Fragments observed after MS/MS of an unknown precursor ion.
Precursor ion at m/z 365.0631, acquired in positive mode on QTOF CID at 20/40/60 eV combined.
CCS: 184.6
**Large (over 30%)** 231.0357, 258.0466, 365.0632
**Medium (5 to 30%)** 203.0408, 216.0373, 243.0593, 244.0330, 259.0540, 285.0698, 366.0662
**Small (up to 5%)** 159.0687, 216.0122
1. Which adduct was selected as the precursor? [M+H]+
2. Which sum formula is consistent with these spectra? C16H16N2O4S2
3. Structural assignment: COc1ccc(-c2cc3ncn(CCS(C)(=O)=O)c(=O)c3s2)cc1
